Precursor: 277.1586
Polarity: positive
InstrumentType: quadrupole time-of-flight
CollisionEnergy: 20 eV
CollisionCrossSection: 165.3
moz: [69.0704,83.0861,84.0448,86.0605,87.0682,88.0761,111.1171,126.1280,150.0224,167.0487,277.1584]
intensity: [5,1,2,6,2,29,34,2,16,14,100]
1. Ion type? [M+H]+
2. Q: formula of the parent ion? C12H25N2O3S+
3. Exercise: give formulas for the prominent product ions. 150.0224 C4H8NO3S+, 111.1171 C8H15+, 88.0761 C4H10NO+
4. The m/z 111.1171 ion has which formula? C8H15+
5. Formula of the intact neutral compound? C12H24N2O3S
6. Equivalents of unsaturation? 2
7. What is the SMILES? O=S(=O)(NCCC1CCCCC1)N1CCOCC1
